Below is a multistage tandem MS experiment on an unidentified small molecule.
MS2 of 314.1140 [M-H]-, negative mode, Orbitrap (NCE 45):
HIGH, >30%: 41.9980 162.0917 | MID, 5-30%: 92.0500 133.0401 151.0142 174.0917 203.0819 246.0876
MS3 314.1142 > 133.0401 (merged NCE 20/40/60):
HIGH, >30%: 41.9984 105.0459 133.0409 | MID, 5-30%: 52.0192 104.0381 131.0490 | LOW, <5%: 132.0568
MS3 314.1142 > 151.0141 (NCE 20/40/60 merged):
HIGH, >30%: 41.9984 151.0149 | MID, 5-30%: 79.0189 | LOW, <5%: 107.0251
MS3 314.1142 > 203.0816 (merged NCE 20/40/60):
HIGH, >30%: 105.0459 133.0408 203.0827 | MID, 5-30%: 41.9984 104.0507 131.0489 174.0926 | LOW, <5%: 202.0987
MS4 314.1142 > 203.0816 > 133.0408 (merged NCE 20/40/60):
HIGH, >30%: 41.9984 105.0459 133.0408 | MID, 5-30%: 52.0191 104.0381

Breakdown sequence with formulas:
C16H16N3O4- -(C9H11NO3)-> C7H5N2O-
C16H16N3O4- -(C10H13NO)-> C6H3N2O3-
C16H16N3O4- -(C5H5NO2)-> C11H11N2O2- -(C4H6O)-> C7H5N2O-
formula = C16H17N3O4
smiles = CCCC(=O)Nc1ccc(C(=O)NNC(=O)c2ccco2)cc1
name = N-(4-{[2-(2-furoyl)hydrazino]carbonyl}phenyl)butanamide
